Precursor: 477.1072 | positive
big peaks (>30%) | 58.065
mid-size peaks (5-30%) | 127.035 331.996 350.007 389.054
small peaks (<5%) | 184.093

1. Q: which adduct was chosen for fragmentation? [M+H]+
2. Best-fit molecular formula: C18H22F2N4O5S2
3. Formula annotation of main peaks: 389.054 C14H15F2N4O3S2+, 350.007 C14H9FN3O3S2+, 331.996 C14H7FN3O2S2+, 58.065 C3H8N+
4. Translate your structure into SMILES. CC(Oc1cc(NS(=O)(=O)N2CCC2)nc(SCc2cccc(F)c2F)n1)C(O)CO
5. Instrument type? Orbitrap ID-X
6. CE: 30% (normalized)
